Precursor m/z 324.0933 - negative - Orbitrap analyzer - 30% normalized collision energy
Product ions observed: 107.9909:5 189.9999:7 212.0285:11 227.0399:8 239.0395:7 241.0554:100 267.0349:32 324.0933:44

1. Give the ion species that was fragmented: [M-H]-
2. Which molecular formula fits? C16H15N5OS
3. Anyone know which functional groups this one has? amide, pyridine, thiophene, pyrimidine
4. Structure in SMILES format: O=C(CNc1nc(-c2ccccn2)nc2sccc12)NC1CC1
